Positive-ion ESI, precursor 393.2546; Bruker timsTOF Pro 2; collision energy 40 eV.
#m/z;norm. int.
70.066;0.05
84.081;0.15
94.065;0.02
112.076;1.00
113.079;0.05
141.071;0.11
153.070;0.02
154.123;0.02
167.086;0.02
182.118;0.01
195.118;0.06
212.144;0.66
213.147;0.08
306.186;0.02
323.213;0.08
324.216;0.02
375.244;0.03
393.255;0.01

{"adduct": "[M+H]+", "formula": "C25H32N2O2", "smiles": "CCCC(=O)N1CCC(C(=O)N2CCCC2Cc2cccc3ccccc23)CC1"}
